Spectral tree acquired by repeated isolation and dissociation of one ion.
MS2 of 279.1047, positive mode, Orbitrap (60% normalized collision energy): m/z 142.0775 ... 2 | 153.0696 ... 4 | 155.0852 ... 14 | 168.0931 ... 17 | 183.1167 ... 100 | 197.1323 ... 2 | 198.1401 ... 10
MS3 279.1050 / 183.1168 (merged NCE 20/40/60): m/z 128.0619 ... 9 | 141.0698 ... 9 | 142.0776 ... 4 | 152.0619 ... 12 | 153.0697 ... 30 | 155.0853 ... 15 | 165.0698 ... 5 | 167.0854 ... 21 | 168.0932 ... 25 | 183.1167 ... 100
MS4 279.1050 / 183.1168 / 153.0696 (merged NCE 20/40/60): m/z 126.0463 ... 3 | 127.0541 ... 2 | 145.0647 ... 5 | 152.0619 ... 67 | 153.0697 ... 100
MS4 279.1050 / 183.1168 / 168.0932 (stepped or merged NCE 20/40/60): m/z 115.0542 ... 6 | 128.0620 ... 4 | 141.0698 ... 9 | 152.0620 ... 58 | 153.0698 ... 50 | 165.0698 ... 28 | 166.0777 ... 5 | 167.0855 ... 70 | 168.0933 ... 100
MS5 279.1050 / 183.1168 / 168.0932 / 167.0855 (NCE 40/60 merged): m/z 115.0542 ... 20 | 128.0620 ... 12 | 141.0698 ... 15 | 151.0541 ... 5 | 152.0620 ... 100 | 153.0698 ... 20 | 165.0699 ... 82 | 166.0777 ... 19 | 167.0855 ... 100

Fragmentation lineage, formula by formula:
C15H19O3S+, minus CH4O3S gives C14H15+, minus C2H6 gives C12H9+
C15H19O3S+, minus CH4O3S gives C14H15+, minus CH3 gives C13H12+, minus H gives C13H11+
- PRECURSOR_TYPE: [M+H]+
- what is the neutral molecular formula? C15H18O3S
- What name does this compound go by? Gualenic acid
- Write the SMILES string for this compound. Cc1cc(S(=O)(=O)O)c2c(C)ccc(C(C)C)cc1-2
